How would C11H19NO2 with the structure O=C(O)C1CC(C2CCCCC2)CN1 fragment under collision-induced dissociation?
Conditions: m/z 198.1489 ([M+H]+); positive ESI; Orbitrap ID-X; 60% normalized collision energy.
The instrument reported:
41.0385:3[C3H5+] 44.0494:14[C2H6N+] 55.0541:52[C4H7+] 56.0493:24[C3H6N+] 67.0540:55[C5H7+] 70.0649:32[C4H8N+] 79.0540:7[C6H7+] 81.0697:33[C6H9+] 83.0853:17[C6H11+] 86.0034:12 93.0697:9[C7H9+] 107.0855:4[C8H11+] 109.1011:28[C8H13+] 152.1435:100[C10H18N+]
